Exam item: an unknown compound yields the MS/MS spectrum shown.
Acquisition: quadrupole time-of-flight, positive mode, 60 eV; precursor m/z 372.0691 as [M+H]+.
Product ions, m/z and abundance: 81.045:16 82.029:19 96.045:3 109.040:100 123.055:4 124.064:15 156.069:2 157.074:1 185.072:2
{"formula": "C14H17N3O5S2", "groups": "methoxy, sulfonamide, benzene ring, pyridine", "smiles": "COc1ccc(NS(=O)(=O)c2cccc(S(=O)(=O)N(C)C)c2)cn1"}
